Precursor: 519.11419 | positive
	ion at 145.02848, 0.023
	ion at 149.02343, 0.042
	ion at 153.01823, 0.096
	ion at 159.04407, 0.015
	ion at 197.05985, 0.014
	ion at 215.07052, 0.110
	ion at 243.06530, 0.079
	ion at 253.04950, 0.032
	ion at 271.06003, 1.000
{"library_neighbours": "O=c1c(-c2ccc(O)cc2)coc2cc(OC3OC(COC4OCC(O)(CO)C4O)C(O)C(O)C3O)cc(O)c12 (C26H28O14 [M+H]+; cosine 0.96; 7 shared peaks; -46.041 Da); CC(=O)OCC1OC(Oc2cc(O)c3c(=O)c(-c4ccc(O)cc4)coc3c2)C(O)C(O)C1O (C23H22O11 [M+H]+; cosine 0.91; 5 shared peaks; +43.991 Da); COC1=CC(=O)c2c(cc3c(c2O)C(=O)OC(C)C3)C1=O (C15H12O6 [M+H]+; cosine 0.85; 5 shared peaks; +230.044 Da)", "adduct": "[M+H]+", "formula": "C24H22O13", "fragments": "271.06003 C15H11O5+, 243.06530 C14H11O4+, 153.01823 C7H5O4+", "diagnostic_ions": "153.01823 = flavonoid A-ring RDA ion (1,3A+)", "class": "Phenylpropanoids and polyketides > Isoflavonoids > Isoflavonoid O-glycosides", "smiles": "O=C(O)CC(=O)OCC1OC(Oc2cc(O)c3c(=O)c(-c4ccc(O)cc4)coc3c2)C(O)C(O)C1O", "name": "Malonylgenistin", "main_family": "Fabaceae", "instrument": "Orbitrap ID-X", "collision_energy": "60% (normalized)"}
